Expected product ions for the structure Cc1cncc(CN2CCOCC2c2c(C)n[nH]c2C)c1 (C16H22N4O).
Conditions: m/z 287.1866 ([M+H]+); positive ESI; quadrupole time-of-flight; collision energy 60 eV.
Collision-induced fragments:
1) 109.0771/0.850
2) 108.0813/0.875
3) 107.0736/1.000
4) 106.0660/0.278
5) 97.0770/0.104
6) 95.0613/0.023
7) 93.0579/0.684
8) 92.0502/0.166
9) 91.0551/0.058
10) 81.0710/0.132
11) 80.0506/0.119
12) 79.0553/0.262
13) 78.0343/0.036
14) 77.0396/0.216
15) 68.0504/0.078
16) 65.0401/0.025
